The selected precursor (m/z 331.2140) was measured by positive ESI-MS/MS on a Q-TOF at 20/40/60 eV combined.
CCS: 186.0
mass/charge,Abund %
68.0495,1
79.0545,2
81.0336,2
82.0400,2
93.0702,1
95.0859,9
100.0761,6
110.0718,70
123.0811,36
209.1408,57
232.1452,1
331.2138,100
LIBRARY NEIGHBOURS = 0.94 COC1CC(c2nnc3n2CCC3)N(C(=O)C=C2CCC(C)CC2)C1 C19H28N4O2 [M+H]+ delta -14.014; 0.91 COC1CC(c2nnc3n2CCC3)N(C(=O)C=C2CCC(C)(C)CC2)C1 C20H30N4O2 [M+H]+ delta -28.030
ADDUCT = [M+H]+
NEUTRAL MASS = 330.2056
FORMULA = C18H26N4O2
PRECURSOR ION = C18H27N4O2+
FRAGMENTS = 209.1408 C10H17N4O+, 123.0811 C8H11O+, 110.0718 C5H8N3+, 100.0761 C5H10NO+, 95.0859 C7H11+
SMILES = COC1CC(c2nnc3n2CCC3)N(C(=O)C=C2CCCCC2)C1
